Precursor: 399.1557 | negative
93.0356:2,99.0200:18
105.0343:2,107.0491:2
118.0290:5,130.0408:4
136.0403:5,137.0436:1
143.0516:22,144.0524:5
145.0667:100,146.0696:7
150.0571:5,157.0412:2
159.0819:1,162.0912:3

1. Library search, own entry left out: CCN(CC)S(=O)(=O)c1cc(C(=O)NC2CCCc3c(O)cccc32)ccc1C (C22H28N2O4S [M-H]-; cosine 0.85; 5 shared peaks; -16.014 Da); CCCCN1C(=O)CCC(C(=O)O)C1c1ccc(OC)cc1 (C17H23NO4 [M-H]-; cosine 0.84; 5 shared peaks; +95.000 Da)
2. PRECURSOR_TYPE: [M+HCOO]-
3. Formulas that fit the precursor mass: C16H26F3O3P (+0.9 ppm), C20H22N2O4 (-1.3 ppm), C14H27ClN2O6 (+4.9 ppm), C12H23FN4O7 (+6.8 ppm), C12H27ClN6O2S (-8.4 ppm); 66 CHNOPSFCl formulas within 10 ppm
4. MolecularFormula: C20H22N2O4
5. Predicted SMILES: COc1ccccc1C(=O)NCC(=O)NC1CCCc2c(O)cccc21
6. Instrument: Bruker timsTOF Pro 2
7. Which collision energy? 60 eV
8. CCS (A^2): 188.9
